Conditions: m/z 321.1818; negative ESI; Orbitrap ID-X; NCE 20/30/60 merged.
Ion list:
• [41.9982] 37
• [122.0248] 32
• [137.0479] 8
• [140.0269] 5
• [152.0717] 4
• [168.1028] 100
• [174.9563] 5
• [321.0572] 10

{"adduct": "[M-H]-", "neutral_mass": "322.1893", "precursor_ion": "C17H25N2O4-", "fragments": "168.1028 C9H14NO2-, 152.0717 C8H10NO2-, 137.0479 C7H7NO2-, 41.9982 CNO-", "diagnostic_ions": "41.9982 = cyanate", "formula": "C17H26N2O4", "rdbe": "6", "groups": "alcohol; methoxy; urea; benzene ring", "smiles": "C(O)(CNC(=O)Nc1ccc(OC)cc1OC)C1CCCCC1"}
